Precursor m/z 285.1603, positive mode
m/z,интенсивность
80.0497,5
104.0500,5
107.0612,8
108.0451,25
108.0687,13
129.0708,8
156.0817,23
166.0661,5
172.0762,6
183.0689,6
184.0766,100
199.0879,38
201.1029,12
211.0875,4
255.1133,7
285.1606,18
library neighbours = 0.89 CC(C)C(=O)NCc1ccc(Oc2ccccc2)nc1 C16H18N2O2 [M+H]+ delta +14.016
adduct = [M+H]+
candidate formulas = C11H26Cl2N4 (-1.5 ppm), C17H20N2O2 (+1.9 ppm), C14H24ClF3 (+4.1 ppm), C10H17FN8O (+7.3 ppm), C11H25ClN2O4 (+9.6 ppm); 23 CHNOPSFCl formulas within 10 ppm
formula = C17H20N2O2
smiles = c1cccc(Oc2ccc(CNC(=O)C(C)CC)cn2)c1
name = 2-methyl-N-[(6-phenoxypyridin-3-yl)methyl]butanamide
instrument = Bruker timsTOF Pro 2
collision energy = 40 eV
ccs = 172.8
